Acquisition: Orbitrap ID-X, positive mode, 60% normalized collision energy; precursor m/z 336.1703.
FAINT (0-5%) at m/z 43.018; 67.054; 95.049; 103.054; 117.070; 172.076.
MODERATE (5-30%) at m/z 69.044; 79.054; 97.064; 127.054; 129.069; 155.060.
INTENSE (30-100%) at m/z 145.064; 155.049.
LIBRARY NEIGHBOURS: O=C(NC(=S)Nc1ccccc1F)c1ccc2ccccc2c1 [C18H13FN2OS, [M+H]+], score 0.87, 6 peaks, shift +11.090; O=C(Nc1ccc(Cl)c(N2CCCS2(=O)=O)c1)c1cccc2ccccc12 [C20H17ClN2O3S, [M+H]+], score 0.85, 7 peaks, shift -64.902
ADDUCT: [M+H]+
FORMULA: C20H21N3O2
FRAGMENTS: 155.049 C11H7O+; 129.069 C10H9+; 127.054 C10H7+; 79.054 C6H7+; 69.044 C3H5N2+
SMILES: O=C(NC1CC(Cn2ccnc2)CC1O)c1ccc2ccccc2c1
